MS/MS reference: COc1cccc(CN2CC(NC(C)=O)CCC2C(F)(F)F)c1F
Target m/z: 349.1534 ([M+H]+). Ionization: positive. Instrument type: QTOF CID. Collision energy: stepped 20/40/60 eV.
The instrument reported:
Big peaks [over 30%]:
139.0559
Mid-size peaks [5 to 30%]:
96.0373	109.0452	349.1538
Small peaks [up to 5%]:
77.0385	83.0292	91.0545	105.0339	124.0323	290.1161
CCS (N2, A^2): 169.3
